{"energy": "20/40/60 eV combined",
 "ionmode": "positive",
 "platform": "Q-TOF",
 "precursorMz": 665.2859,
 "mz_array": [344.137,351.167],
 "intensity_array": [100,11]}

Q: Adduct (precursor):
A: [2M+Na]+
Q: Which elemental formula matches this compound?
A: C19H19N3O2
Q: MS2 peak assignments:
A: 344.137 C19H19N3NaO2+
